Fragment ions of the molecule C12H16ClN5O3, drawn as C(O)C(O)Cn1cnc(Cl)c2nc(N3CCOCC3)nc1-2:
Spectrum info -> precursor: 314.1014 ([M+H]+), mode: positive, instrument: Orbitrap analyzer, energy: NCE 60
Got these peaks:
strong: m/z 196.0384,240.0646
medium: m/z 57.0334,133.0508,155.0119,160.0618,169.0277,178.0725
